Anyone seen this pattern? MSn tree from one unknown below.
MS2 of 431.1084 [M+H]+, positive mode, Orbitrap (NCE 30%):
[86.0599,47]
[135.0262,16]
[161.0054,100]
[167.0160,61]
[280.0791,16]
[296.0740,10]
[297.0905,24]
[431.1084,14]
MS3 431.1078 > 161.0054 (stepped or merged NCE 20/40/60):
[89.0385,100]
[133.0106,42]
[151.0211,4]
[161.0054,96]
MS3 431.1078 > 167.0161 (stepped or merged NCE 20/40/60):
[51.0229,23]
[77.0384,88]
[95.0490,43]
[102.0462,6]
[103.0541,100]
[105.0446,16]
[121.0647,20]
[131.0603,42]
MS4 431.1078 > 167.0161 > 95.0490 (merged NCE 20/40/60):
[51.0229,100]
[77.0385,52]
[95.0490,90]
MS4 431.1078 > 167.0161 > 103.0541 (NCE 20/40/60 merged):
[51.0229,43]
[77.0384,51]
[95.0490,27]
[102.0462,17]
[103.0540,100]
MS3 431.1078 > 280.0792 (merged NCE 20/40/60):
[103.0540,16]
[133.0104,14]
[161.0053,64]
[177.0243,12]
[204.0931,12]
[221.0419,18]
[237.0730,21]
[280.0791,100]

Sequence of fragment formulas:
C21H23N2O4S2+ -(C12H18N2O3S)-> C9H5OS+
C21H23N2O4S2+ -(C13H16N2O2S)-> C8H7O2S+ -(O2S)-> C8H7+
C21H23N2O4S2+ -(C4H9NO3S)-> C17H14NOS+
Q: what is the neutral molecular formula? C21H22N2O4S2. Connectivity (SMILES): O=C(NCCc1ccc(S(=O)(=O)N2CCOCC2)cc1)c1cc2ccccc2s1.
